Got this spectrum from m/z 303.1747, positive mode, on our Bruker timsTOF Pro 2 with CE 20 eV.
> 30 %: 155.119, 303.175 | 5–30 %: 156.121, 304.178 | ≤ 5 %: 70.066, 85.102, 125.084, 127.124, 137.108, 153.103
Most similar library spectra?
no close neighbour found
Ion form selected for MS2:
[M+H]+
Molecule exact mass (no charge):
302.1664
Candidate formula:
C14H26N2O3S
Assign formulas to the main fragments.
155.119 C8H15N2O+
What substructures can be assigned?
lactam; sulfonamide
2D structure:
N(C)(C1CCN(CC=C)C1=O)S(=O)(=O)CCC(C)(C)C
